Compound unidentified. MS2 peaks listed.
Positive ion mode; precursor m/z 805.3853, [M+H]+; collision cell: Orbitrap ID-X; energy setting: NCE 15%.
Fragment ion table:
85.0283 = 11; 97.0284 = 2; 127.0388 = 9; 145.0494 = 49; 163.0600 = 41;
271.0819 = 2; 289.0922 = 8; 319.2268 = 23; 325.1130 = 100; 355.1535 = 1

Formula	C38H60O18
Smiles	C=C1CC23CCC4C(C)(C(=O)O)CCCC4(C)C2CCC1(OC1OC(CO)C(O)C(OC2OC(CO)C(O)C(O)C2O)C1OC1OC(CO)C(O)C(O)C1O)C3
Name	Rebaudioside B
Main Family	Asteraceae
